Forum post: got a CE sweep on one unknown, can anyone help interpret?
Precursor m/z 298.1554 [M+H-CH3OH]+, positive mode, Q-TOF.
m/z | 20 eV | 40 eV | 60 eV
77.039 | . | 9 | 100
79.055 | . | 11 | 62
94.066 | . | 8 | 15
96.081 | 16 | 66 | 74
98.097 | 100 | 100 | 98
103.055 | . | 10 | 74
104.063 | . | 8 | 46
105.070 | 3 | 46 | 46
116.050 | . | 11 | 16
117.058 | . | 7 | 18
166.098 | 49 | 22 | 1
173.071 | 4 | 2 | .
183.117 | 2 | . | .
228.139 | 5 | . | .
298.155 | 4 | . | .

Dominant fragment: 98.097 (C6H12N+) at low energy, 77.039 (C6H5+) at high energy.
1. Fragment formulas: 166.098 C8H12N3O+; 117.058 C8H7N+; 116.050 C8H6N+; 105.070 C8H9+; 104.063 C8H8+; 103.055 C8H7+; 98.097 C6H12N+; 96.081 C6H10N+
2. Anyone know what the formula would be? C18H23N3O3
3. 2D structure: C1CCC(c2ncon2)N(C(=O)Cc2cccc(COC)c2)CC1
